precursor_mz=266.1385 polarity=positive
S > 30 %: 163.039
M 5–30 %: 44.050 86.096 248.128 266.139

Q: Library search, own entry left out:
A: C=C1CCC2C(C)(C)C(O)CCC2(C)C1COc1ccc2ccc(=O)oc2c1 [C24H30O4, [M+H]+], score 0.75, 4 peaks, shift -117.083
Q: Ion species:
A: [M+H]+
Q: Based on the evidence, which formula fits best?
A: C14H19NO4
Q: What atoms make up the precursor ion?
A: C14H20NO4+
Q: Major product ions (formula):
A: 248.128 C14H18NO3+; 163.039 C9H7O3+; 86.096 C5H12N+; 44.050 C2H6N+
Q: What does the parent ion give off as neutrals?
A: H2O (water) to 248.128
Q: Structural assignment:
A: CC(O)CCN(C)C(=O)c1cccc2c1OCCO2
Q: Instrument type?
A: Orbitrap ID-X
Q: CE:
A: NCE 20
